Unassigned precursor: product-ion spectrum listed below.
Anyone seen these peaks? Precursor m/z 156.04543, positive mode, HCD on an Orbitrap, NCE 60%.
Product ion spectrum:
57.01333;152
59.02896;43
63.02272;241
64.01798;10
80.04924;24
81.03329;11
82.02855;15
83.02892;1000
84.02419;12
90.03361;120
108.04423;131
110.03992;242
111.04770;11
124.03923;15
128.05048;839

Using [M+H]+, the arithmetic 156.04543 - 1.0073 gives 155.0382 Da for M.
No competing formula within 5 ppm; C7H6FNO2 fits at -0.7 ppm with RDBE 5.
Consistent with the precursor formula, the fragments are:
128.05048 C6H7FNO+, loss of carbon monoxide (CO)
110.03992 C6H5FN+, loss of formic acid (or H2O + CO) (CH2O2)
108.04423 C6H6NO+, loss of CHFO
90.03361 C6H4N+, loss of CH3FO2
63.02272 C5H3+, loss of C2H4FNO2
Final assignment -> 2-(5-FLUOROPYRIDIN-2-YL)ACETIC ACID, C7H6FNO2, O=C(O)Cc1ccc(F)cn1
